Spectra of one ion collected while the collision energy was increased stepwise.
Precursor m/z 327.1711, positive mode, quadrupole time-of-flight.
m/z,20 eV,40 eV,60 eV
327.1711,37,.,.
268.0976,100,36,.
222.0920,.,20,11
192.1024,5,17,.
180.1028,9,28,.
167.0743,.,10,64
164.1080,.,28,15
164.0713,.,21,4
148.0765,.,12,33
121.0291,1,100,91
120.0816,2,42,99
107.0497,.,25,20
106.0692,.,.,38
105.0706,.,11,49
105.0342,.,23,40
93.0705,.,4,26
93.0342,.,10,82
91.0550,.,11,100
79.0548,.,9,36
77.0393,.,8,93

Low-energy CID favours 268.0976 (C16H14NO3+), whereas high-energy CID favours 91.0550 (C7H7+).
{"adduct": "[M+H]+", "formula": "C19H22N2O3", "smiles": "CCN(C)C(=O)c1cccc(OCC(=O)Nc2ccc(C)cc2)c1"}
